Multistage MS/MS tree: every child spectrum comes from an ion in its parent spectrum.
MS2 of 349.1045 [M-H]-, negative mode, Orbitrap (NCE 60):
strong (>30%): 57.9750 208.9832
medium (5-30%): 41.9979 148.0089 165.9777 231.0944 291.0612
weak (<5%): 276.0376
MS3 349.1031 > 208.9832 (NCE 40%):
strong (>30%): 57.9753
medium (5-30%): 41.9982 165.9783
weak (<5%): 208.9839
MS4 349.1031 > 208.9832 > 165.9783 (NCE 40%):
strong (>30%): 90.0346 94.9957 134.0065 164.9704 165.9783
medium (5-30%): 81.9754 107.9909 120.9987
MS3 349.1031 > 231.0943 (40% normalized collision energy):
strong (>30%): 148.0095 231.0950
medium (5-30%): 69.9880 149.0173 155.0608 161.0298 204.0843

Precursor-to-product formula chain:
C17H21N2O2S2- -(C9H16O)-> C8H5N2OS2- -(CHNO)-> C7H4NS2-
Formula: C17H22N2O2S2
Smiles: CC1(C)Cc2c(sc3[nH]c(=S)n(C4CCCCC4)c(=O)c23)CO1
